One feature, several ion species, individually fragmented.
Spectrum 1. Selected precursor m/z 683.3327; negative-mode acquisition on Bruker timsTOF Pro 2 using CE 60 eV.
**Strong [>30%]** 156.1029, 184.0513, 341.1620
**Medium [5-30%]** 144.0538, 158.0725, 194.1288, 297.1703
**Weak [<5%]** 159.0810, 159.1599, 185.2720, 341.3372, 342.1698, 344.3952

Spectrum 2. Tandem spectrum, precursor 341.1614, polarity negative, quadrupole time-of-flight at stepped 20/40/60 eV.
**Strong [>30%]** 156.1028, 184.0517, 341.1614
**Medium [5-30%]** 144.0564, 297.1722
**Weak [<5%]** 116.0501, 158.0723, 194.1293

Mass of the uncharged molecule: 342.1700 from 683.3327 as [2M-H]-; 342.1687 from 341.1614 as [M-H]-.
Formula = C18H22N4O3
Fragments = from the [M-H]- precursor, 297.1722 C17H21N4O-; 184.0517 C10H6N3O-; 158.0723 C9H8N3-; 156.1028 C8H14NO2-; 144.0564 C8H6N3-
Smiles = O=C(O)CCC1CCCN(C(=O)Cn2cnc(-c3ccccc3)n2)C1
